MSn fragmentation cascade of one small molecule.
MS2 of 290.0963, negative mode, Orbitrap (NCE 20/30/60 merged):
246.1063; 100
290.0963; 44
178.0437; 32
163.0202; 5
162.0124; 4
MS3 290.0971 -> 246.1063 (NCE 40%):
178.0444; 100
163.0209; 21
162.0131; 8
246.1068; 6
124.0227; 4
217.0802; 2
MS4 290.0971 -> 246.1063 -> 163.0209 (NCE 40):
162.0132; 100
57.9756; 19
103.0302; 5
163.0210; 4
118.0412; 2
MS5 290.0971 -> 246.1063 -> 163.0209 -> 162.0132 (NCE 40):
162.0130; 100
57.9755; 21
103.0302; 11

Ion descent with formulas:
C14H16N3O2S- -(CO2)-> C13H16N3S- -(C6H11)-> C7H5N3S- -(H)-> C7H4N3S-
ADDUCT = [M-H]-
FORMULA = C14H17N3O2S
SMILES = CCc1cc2c(N3CC(C)C(C(=O)O)C3)ncnc2s1
